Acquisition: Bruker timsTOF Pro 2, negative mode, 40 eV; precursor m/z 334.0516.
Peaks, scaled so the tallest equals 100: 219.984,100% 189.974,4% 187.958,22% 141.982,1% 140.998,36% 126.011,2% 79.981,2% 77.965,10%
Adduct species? [M-H]-. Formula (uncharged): C13H18ClNO5S. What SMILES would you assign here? O=C(O)C(CNS(=O)(=O)c1ccc(Cl)cc1OC)C(C)C.
